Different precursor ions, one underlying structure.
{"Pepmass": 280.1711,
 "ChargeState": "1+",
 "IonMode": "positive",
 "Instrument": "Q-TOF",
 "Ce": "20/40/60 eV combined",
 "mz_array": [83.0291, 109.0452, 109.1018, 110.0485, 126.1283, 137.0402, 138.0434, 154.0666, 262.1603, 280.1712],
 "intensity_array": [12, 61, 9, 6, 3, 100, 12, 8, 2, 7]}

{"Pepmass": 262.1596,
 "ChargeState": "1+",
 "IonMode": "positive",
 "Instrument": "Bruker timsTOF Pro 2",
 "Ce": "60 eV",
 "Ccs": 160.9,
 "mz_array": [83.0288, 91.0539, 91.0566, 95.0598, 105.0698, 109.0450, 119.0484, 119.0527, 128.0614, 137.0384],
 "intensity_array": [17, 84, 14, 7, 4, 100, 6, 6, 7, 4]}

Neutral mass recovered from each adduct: 279.1638 from 280.1711 as [M+H]+, 279.1629 from 262.1596 as [M+H-H2O]+.
FORMULA	C16H22FNO2
FRAGMENTS	from the [M+H]+ precursor, 154.0666 C8H9FNO+, 137.0402 C8H6FO+, 109.1018 C8H13+, 109.0452 C7H6F+
SMILES	Cc1ccc(F)cc1C(=O)NCCC1CCOC(C)C1
